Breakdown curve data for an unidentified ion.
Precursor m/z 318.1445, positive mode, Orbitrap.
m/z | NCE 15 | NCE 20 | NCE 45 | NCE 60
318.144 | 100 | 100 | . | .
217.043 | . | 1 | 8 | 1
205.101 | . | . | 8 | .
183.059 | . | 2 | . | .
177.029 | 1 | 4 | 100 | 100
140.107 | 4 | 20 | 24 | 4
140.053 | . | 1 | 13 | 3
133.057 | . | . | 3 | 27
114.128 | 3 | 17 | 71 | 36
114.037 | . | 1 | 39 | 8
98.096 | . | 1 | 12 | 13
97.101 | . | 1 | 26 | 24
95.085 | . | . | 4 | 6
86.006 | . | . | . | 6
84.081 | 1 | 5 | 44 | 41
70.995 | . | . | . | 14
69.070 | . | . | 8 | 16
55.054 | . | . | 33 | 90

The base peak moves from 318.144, C14H22F2N3OS+, at the lowest energy to 177.029, C6H7F2N2S+, at the highest.
- What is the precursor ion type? [M+H]+
- Composition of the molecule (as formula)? C14H21F2N3OS
- Candidate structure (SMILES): CC1CCCN(C(=O)Cc2csc(NCC(F)F)n2)C1C
